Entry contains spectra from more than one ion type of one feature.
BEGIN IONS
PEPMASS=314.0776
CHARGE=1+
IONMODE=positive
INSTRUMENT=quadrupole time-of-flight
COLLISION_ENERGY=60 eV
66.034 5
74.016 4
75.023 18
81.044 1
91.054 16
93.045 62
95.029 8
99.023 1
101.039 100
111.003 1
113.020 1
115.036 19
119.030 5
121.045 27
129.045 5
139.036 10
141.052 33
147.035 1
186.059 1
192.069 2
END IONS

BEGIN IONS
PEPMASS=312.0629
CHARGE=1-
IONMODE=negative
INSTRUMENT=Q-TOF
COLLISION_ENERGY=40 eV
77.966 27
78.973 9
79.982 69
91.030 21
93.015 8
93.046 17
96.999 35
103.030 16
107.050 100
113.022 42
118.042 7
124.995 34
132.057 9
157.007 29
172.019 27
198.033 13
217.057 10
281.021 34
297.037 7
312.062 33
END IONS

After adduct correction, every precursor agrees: 313.0703 from 314.0776 as [M+H]+, 313.0702 from 312.0629 as [M-H]-.
- What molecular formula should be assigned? C13H13F2N3O2S
- Which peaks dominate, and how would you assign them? from the [M-H]- precursor, 281.021 C12H7F2N2O2S-, 157.007 C5H5N2O2S-, 113.022 C6H3F2-, 96.999 C4H3NS-, 79.982 H2NO2S-
- Resolved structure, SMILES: CC(Nc1ncccc1S(N)(=O)=O)c1ccc(F)c(F)c1
- What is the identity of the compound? 2-{[1-(3,4-difluorophenyl)ethyl]amino}pyridine-3-sulfonamide
